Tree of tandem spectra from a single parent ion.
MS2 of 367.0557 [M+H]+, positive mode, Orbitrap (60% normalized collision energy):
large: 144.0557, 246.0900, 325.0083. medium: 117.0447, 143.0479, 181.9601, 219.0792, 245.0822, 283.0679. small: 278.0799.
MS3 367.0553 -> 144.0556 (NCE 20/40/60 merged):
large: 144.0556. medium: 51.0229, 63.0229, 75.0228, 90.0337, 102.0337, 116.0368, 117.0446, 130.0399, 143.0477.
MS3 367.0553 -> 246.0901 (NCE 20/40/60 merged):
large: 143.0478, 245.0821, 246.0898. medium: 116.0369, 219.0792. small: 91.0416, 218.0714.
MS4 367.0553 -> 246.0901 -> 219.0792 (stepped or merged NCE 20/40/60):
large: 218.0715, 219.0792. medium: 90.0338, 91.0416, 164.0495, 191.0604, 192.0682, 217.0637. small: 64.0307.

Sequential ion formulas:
C18H16BrN4+ -(C3H6Br)-> C15H10N4+ -(CHN)-> C14H9N3+
Q: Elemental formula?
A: C18H15BrN4
Q: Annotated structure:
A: CCCn1c(-c2ccc(Br)cc2)nc2nc3ccccc3nc21
